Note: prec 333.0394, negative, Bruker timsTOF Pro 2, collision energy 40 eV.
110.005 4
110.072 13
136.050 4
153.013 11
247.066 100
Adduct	[M+Cl]-
Candidate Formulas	C12H12F2N4OS (0.0 ppm), C16H17Cl2F (+2.9 ppm), C9H10F4N4O3 (+3.7 ppm), C14H13ClF2N2O (+5.2 ppm); 51 CHNOPSFCl formulas within 10 ppm
Formula	C12H12F2N4OS
Groups	amide, thioether, pyridine, imidazole
Smiles	O=C(NCCc1ncc[nH]1)c1cccnc1SC(F)F
